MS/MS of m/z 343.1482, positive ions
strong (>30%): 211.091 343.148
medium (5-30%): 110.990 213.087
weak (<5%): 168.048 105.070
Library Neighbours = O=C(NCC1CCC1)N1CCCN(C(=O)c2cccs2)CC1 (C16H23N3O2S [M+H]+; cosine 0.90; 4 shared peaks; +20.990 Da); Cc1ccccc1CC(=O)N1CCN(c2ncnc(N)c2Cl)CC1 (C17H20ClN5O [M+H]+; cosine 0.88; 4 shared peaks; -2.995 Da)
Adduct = [M+H]+
Candidate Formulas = C19H22N2O2S (+2.1 ppm), C14H23ClN6S (+4.6 ppm), C13H25Cl2FN4O (+5.8 ppm), C13H22ClF3N4O (-7.3 ppm); 66 CHNOPSFCl formulas within 10 ppm
Formula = C19H22N2O2S
Groups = amide; benzene ring; thiophene
Smiles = Cc1cccc(CC(=O)N2CCCN(C(=O)c3ccsc3)CC2)c1
Name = 2-(3-methylphenyl)-1-[4-(thiophene-3-carbonyl)-1,4-diazepan-1-yl]ethan-1-one
Instrument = Bruker timsTOF Pro 2
Collision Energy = 20 eV
Ccs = 177.7
